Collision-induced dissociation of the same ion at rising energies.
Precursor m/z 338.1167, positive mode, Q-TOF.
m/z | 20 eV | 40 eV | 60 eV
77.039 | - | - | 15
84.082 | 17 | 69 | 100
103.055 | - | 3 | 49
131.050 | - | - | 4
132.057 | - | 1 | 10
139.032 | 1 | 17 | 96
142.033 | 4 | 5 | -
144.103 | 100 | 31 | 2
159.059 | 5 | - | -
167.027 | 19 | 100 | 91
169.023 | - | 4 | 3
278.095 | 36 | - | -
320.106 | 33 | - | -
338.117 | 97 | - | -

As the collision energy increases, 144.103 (C7H14NO2+) gives way to 84.082 (C5H10N+) as the dominant ion.
Ion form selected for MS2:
[M+H]+
Annotated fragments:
320.106 C17H19ClNO3+; 278.095 C15H17ClNO2+; 167.027 C9H8ClO+; 144.103 C7H14NO2+; 139.032 C8H8Cl+; 103.055 C8H7+; 84.082 C5H10N+; 77.039 C6H5+
Give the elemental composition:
C17H20ClNO4
Suggested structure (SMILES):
c1c(Cl)cc2c(c1CC(=O)N1CCCCC1CC(=O)O)OCC2
Which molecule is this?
2-{1-[2-(5-chloro-2,3-dihydro-1-benzofuran-7-yl)acetyl]piperidin-2-yl}acetic acid
